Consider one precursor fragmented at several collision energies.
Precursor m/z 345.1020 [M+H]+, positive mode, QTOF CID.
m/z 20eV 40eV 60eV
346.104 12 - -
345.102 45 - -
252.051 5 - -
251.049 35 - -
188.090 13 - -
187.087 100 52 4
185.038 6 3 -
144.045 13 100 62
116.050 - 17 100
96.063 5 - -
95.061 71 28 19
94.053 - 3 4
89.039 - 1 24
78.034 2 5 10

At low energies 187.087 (C11H11N2O+) dominates the spectrum; 116.050 (C8H6N+) does so at high energies.
- Annotate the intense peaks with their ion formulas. 251.049 C11H11N2O3S+, 187.087 C11H11N2O+, 144.045 C9H6NO+, 116.050 C8H6N+, 95.061 C5H7N2+, 89.039 C7H5+, 78.034 C5H4N+
- Formula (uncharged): C16H16N4O3S
- Suggested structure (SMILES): N#CCc1cccc(C(=O)NCCS(=O)(=O)Nc2ccccn2)c1
- Identified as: 3-(cyanomethyl)-N-{2-[(pyridin-2-yl)sulfamoyl]ethyl}benzamide
